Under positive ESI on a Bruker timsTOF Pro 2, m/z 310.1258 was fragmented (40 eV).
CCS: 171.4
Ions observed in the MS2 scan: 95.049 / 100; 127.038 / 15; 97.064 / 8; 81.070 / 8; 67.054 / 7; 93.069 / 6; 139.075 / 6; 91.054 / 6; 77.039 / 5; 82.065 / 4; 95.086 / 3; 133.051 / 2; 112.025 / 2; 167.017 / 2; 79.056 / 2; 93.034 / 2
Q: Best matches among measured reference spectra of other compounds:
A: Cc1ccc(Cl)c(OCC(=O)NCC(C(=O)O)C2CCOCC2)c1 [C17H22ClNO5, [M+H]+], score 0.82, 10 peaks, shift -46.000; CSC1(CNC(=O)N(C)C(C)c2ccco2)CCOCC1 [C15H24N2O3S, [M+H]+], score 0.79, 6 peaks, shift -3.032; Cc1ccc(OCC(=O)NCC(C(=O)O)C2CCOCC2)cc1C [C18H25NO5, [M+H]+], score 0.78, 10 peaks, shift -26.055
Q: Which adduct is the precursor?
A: [M+H-H2O]+
Q: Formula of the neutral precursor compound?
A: C16H19F2NO4
Q: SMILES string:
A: O=C(Cc1ccc(F)cc1F)NCC(C(=O)O)C1CCOCC1
